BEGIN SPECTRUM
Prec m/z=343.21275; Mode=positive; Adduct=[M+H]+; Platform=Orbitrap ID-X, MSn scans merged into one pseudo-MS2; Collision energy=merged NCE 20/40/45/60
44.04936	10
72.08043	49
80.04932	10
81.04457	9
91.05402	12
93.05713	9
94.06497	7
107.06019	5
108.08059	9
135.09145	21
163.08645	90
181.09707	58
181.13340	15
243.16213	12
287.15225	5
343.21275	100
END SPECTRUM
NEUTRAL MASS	342.2056
PRECURSOR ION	C19H27N4O2+
FRAGMENTS	181.13340 C10H17N2O+; 181.09707 C9H13N2O2+; 163.08645 C9H11N2O+; 135.09145 C8H11N2+; 108.08059 C7H10N+; 80.04932 C5H6N+; 72.08043 C4H10N+; 44.04936 C2H6N+
FORMULA	C19H26N4O2
RDBE	9
GROUPS	carbamate, benzene ring, pyrazole
SMILES	CC(C)(C)OC(=O)N1CCCN(c2[nH]ncc2-c2ccccc2)CC1
